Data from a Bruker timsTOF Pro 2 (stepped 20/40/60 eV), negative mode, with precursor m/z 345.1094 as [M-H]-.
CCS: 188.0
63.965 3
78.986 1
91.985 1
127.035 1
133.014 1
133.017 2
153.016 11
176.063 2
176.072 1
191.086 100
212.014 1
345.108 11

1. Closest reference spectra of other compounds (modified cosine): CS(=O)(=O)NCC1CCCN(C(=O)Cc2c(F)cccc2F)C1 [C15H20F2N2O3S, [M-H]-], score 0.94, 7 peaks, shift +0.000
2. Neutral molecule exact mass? 346.1163
3. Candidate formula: C15H20F2N2O3S
4. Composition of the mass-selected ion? C15H19F2N2O3S-
5. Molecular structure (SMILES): CS(=O)(=O)NCC1CCCN(C(=O)Cc2cc(F)ccc2F)C1
